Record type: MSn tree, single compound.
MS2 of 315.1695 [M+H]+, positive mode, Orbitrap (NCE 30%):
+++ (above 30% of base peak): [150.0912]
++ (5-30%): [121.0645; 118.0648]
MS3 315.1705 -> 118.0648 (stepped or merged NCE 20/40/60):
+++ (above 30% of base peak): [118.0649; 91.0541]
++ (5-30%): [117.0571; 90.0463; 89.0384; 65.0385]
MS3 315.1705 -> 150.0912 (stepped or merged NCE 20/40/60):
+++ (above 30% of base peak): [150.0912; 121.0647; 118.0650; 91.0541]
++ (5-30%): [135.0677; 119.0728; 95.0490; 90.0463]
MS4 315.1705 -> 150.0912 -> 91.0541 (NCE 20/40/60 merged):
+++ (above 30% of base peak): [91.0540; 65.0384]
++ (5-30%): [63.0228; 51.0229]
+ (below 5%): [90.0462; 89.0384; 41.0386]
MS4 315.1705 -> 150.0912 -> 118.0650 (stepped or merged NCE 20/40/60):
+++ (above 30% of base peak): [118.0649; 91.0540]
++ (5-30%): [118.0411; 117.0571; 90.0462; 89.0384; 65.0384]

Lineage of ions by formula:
C18H23N2O3+ -(C10H15NO3)-> C8H8N+
C18H23N2O3+ -(C9H11NO2)-> C9H12NO+ -(C2H5NO)-> C7H7+
C18H23N2O3+ -(C9H11NO2)-> C9H12NO+ -(CH4O)-> C8H8N+
FORMULA	C18H22N2O3
SMILES	COc1ccccc1C(CNC(=O)Nc1cccc(C)c1)OC
